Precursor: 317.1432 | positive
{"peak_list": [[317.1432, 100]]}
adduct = [M+H]+
candidate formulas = C16H20N4OS (+0.4 ppm), C11H24O10 (-3.2 ppm), C11H20F4N4S (+4.6 ppm), C15H24O5S (+4.7 ppm); 22 CHNOPSFCl formulas within 5 ppm
formula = C16H20N4OS
precursor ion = C16H21N4OS+
instrument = Orbitrap ID-X
collision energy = NCE 20
